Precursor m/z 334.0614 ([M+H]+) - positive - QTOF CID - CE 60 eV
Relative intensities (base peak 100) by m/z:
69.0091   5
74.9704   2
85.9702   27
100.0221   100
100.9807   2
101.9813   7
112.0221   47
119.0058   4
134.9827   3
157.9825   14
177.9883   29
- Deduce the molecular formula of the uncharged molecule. C11H13F2N5OS2
- Suggested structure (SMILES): CCN(CCc1nccs1)C(=O)Nc1nnc(C(F)F)s1
